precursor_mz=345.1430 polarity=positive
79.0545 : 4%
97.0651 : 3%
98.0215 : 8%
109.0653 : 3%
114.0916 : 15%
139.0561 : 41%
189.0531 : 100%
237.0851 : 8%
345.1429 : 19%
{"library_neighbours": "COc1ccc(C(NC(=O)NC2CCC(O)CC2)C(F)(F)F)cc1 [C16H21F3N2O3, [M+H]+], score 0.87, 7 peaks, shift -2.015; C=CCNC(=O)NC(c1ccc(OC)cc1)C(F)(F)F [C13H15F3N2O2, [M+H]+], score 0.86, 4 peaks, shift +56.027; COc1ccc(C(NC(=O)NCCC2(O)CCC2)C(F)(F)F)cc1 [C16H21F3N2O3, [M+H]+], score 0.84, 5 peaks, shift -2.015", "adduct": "[M+H]+", "candidate_formulas": "C16H19F3N2O3 (+2.8 ppm), C11H20ClF3N6O (+5.2 ppm), C9H25ClN8S2 (+7.3 ppm), C14H27F2O3PS (-8.5 ppm), C13H28O6S2 (+8.7 ppm); 72 CHNOPSFCl formulas within 10 ppm", "formula": "C16H19F3N2O3", "smiles": "COc1ccc(C(NC(=O)NC2CC3CCC2O3)C(F)(F)F)cc1", "instrument": "Bruker timsTOF Pro 2", "collision_energy": "20/40/60 eV combined", "ccs": "175.7"}
